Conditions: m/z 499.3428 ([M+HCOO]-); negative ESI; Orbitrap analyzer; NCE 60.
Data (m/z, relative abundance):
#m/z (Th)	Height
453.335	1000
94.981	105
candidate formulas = C30H46O3 (-0.2 ppm), C28H48F2S (+0.3 ppm), C24H47N4O2P (+2.1 ppm), C23H43FN6O2 (+3.2 ppm); 14 CHNOPSFCl formulas within 5 ppm
formula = C30H46O3
precursor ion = C31H47O5-
class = Lipids and lipid-like molecules > Prenol lipids > Triterpenoids
np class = Terpenoids > Triterpenoids > Lupane triterpenoids
name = Betulonic acid
smiles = O=C1CCC2(C)C(CCC3(C)C2CCC2C4C(C(=C)C)CCC4(C(=O)O)CCC23C)C1(C)C
reported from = Viscum coloratum, Monteverdia cuzcoina and 10 more
